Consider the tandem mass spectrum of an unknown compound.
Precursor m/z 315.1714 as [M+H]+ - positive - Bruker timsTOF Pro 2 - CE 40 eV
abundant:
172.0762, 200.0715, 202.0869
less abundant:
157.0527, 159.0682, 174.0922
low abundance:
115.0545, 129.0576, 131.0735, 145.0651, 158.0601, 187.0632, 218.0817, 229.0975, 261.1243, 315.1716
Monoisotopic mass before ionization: 314.1630
Molecular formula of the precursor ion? C18H23N2O3+
Molecular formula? C18H22N2O3
Ring/double-bond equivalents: 9
Functional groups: amide; alcohol; methoxy; benzene ring; pyridine
Annotated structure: COc1ccc2nc(C)c(C(=O)N(CCO)CC3CC3)cc2c1
